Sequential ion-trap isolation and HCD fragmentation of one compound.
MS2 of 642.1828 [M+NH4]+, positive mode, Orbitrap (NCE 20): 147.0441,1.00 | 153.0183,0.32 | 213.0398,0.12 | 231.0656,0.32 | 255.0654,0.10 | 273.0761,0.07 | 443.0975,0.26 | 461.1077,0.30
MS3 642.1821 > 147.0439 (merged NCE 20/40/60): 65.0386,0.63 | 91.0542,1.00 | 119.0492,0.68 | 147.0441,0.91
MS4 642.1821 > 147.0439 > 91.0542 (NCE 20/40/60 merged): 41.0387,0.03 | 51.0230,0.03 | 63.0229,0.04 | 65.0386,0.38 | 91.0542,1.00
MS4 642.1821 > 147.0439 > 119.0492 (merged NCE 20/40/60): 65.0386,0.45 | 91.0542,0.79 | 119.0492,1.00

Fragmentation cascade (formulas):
C31H32NO14+ -(C22H25NO12)-> C9H7O2+ -(C2O2)-> C7H7+
C31H32NO14+ -(C22H25NO12)-> C9H7O2+ -(CO)-> C8H7O+
{"formula": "C31H28O14", "smiles": "C1(OC(=O)C=Cc2ccc(O)cc2)C(OC(=O)c2cc(O)c(O)c(O)c2)OC(COC(=O)C=Cc2ccc(O)cc2)C(O)C1O"}
